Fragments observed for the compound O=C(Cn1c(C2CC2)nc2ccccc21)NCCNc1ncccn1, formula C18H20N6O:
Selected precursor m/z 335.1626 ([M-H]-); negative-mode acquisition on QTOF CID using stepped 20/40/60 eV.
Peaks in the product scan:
strong (>30%): 169.0778 335.1627
medium (5-30%): 94.0409 154.0529 163.0622
weak (<5%): 137.0832 157.0771 171.0941
Collision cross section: 185.3
